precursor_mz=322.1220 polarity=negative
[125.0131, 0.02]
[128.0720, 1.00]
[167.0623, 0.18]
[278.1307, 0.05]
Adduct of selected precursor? [M-H]-
Neutral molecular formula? C17H22ClNO3
Major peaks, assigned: 278.1307 C16H21ClNO-; 167.0623 C10H12Cl-; 128.0720 C6H10NO2-
Identify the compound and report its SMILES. CC(C)C(C(=O)N1CCC(C(=O)O)CC1)c1cccc(Cl)c1
MS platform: Bruker timsTOF Pro 2
CE: 40 eV
Collision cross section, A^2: 186.3
